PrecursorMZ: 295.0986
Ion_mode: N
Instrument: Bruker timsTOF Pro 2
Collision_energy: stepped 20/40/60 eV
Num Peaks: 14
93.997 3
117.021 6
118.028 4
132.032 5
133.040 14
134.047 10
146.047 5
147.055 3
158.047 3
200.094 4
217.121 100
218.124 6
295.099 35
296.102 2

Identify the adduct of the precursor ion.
[M-H]-
Elemental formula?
C11H16N6O2S
Structure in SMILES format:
CS(=O)(=O)N1CCCC1CNc1ncnc2nc[nH]c12
Identified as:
N-{[(2R)-1-methanesulfonylpyrrolidin-2-yl]methyl}-7H-purin-6-amine
